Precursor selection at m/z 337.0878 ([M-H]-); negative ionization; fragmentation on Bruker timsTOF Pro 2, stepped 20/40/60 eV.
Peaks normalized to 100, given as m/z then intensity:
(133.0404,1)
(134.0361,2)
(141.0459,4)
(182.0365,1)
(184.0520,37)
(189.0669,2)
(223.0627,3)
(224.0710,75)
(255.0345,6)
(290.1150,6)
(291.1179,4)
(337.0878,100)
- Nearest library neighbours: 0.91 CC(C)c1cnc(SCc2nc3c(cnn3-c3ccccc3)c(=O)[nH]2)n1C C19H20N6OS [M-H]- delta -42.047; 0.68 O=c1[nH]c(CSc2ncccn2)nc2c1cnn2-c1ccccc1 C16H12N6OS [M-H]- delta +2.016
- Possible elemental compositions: C16H14N6OS (+0.3 ppm), C11H18N2O10 (-3.2 ppm), C12H20Cl2F4N2 (+3.3 ppm), C12H20ClFN4O2S (-8.5 ppm); 93 CHNOPSFCl formulas within 10 ppm
- What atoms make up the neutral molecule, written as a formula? C16H14N6OS
- Label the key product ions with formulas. 255.0345 C12H7N4OS-; 224.0710 C12H8N4O-; 223.0627 C12H7N4O-
- Putative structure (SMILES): Cn1ccnc1SCc1nc2c(cnn2-c2ccccc2)c(=O)[nH]1
